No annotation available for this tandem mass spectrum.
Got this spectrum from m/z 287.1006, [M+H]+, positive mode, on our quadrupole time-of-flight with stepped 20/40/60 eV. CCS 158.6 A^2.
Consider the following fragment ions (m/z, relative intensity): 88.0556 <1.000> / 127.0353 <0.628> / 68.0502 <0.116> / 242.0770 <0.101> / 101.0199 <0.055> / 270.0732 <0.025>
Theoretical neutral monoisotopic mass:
286.0929
Propose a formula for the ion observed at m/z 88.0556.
C4H7FN+
From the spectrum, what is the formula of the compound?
C13H13F3N2O2
Any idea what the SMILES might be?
NC(=O)C1CC(F)CN1C(=O)Cc1ccc(F)cc1F
